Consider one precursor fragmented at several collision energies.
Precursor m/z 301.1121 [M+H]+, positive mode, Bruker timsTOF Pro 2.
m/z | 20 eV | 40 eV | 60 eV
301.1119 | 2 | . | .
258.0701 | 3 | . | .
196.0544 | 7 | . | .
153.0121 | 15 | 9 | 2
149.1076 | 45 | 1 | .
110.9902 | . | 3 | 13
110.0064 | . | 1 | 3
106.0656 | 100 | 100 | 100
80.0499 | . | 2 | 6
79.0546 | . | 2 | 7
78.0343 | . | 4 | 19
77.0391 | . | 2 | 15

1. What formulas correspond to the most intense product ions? 153.0121 C6H5N2OS+; 149.1076 C9H13N2+; 106.0656 C7H8N+; 78.0343 C5H4N+; 77.0391 C6H5+
2. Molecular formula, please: C15H16N4OS
3. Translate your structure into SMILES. c1ncccc1C(C)N(C)Cc1nnc(-c2cccs2)o1
